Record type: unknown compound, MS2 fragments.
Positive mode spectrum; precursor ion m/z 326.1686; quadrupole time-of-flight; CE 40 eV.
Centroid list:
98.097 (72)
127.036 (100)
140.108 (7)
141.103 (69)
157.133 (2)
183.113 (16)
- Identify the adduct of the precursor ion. [M+H]+
- Determine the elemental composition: C16H21F2N3O2
- SMILES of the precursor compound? CC(=O)N1CCC(CNC(=O)NCc2cc(F)ccc2F)CC1
